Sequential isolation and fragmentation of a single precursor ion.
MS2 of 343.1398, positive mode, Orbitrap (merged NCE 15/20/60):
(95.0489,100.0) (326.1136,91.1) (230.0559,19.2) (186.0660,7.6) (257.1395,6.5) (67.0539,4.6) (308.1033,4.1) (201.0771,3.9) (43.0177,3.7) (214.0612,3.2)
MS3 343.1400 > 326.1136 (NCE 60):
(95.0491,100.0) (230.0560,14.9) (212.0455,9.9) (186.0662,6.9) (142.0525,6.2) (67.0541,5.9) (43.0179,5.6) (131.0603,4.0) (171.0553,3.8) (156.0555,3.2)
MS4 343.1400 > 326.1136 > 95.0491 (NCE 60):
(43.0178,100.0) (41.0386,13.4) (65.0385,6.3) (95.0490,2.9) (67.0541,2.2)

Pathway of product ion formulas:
C17H19N4O4+ -(H3N)-> C17H16N3O4+ -(C11H9N3O3)-> C6H7O+
1. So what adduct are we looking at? [M+NH4]+
2. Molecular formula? C17H15N3O4
3. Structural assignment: Cc1ccc(CC(=O)Nc2cccc(-n3ccc(C(=O)O)n3)c2)o1
